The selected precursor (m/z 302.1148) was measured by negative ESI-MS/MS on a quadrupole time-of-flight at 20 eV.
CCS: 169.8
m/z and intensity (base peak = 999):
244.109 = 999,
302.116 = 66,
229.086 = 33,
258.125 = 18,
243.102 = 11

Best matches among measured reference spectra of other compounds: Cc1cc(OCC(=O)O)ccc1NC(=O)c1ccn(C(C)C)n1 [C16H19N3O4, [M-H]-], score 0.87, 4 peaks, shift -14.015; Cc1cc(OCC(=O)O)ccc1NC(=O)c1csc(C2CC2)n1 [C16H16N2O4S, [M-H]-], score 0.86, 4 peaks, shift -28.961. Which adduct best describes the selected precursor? [M-H]-. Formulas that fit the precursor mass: C15H17N3O4 (+0.6 ppm), C8H23ClN5O3P (-2.1 ppm), C8H22N3O7P (+8.4 ppm), C11H23ClFNO5 (-9.2 ppm); 37 CHNOPSFCl formulas within 10 ppm. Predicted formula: C15H17N3O4. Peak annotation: 244.109 C13H14N3O2-. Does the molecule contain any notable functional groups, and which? carboxylic acid; amide; benzene ring; pyrazole. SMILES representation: CCn1ccc(C(=O)N(C)c2ccc(OCC(=O)O)cc2)n1.
